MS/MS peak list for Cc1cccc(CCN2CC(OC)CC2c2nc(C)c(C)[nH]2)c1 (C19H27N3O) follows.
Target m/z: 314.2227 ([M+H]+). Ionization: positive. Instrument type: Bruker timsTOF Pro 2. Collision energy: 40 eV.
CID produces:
91.0549  7 "C7H7+"
97.0767  17 "C5H9N2+"
109.0767  2 "C6H9N2+"
117.0705  6 "C9H9+"
119.0862  100 "C9H11+"
186.1284  28 "C13H16N+"
218.1546  31 "C14H20NO+"
